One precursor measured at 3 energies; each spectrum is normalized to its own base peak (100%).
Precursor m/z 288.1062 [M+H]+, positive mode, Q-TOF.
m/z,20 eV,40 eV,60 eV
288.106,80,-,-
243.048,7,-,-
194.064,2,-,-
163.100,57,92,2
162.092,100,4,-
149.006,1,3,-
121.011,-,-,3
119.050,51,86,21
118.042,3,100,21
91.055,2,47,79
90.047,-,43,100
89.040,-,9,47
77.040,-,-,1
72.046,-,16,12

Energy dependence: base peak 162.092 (C10H12NO+) at low CE -> 90.047 (C7H6+) at high CE.
Identify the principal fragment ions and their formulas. 163.100 C10H13NO+; 162.092 C10H12NO+; 119.050 C8H7O+; 118.042 C8H6O+; 91.055 C7H7+; 90.047 C7H6+; 89.040 C7H5+; 72.046 C3H6NO+. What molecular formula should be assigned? C16H17NO2S. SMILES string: CN(C)C(=O)c1cccc(CSc2ccc(O)cc2)c1. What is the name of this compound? 3-{[(4-hydroxyphenyl)sulfanyl]methyl}-N,N-dimethylbenzamide.
